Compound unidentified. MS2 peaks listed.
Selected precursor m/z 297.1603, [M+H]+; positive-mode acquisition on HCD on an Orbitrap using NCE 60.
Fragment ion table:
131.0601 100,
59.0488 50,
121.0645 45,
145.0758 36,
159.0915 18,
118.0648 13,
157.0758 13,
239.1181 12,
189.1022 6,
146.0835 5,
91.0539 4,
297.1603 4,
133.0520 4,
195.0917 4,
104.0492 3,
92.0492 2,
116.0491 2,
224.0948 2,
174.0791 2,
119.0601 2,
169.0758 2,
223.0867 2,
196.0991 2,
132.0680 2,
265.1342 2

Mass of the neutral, [M+H]+ basis: 297.1603 - 1.0073 = 296.1530 Da
Formula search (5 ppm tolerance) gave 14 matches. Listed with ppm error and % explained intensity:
C18H20N2O2 +1.8 ppm, 100%
C15H21FN2O3 -2.0 ppm, 93%
C13H21ClN6 +4.7 ppm, 65%
Preferred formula C18H20N2O2 -- +1.8 ppm, RDBE 10, strongest fragment support.
My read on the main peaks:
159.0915 C10H11N2+, loss of C8H10O2
145.0758 C9H9N2+, loss of C9H12O2
131.0601 C8H7N2+, loss of C10H14O2
121.0645 C8H9O+, loss of C10H12N2O; methoxybenzyl
59.0488 C3H7O+, loss of C15H14N2O
Likely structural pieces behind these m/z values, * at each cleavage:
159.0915 *CCn1c(C*)nc2ccccc21
121.0645 *Cc1ccc(OC)cc1
59.0488 *CCOC
Candidate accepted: COCCn1c(Cc2ccc(OC)cc2)nc2ccccc21, C18H20N2O2.
